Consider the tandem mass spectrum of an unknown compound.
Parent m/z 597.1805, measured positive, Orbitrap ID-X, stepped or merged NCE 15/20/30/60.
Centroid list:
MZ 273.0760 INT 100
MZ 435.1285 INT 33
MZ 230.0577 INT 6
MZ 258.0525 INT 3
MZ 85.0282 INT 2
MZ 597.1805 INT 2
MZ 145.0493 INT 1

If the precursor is [M+H]+, then M = 597.1805 - 1.0073 = 596.1732 Da.
Entry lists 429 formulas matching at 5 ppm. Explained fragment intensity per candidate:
C30H22F2N8O4 0.0 ppm, 100%
C33H34Cl2O6 0.0 ppm, 100%
C27H32O15 -1.5 ppm, 100%
Fragment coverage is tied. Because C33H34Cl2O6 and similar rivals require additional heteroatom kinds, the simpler C27H32O15 is chosen (-1.5 ppm; RDBE 12).
Key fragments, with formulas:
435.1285 C21H23O10+, loss of an anhydrohexose (C6H10O5)
273.0760 C15H13O5+, loss of C12H20O10
258.0525 C14H10O5+, loss of C13H23O10
230.0577 C13H10O4+, loss of C14H23O11
Explained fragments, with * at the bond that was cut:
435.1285 *OCC1OC(Oc2cc(OC)cc3cc(O)c4c(=O)cc(C)oc4c23)C(O)C(O)C1O
273.0760 *Oc1cc(OC)cc2cc(O)c3c(=O)cc(C)oc3c12
Biosynthetic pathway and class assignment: Polyketides; Xanthones
Record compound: Isorubrofusarin-6-O-|A-gentiobioside [C27H32O15] COc1cc(OC2OC(COC3OC(CO)C(O)C(O)C3O)C(O)C(O)C2O)c2c(c1)cc(O)c1c(=O)cc(C)oc12
